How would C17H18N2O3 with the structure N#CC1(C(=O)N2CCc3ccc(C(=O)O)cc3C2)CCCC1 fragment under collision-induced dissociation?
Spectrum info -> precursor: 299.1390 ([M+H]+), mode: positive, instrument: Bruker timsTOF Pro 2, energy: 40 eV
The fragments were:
**MEDIUM** 67.055 [C5H7+] / 94.066 [C6H8N+] / 103.055 [C8H7+] / 161.060 [C10H9O2+] / 186.055 [C11H8NO2+]
**LARGE** 115.054 [C9H7+] / 117.070 [C9H9+] / 131.049 [C9H7O+] / 131.073 [C9H9N+] / 142.065 [C10H8N+] / 143.050 [C10H7O+] / 159.068 [C10H9NO+] / 160.076 [C10H10NO+] / 185.072 [C11H9N2O+] / 187.062 [C11H9NO2+] / 281.128 [C17H17N2O2+]
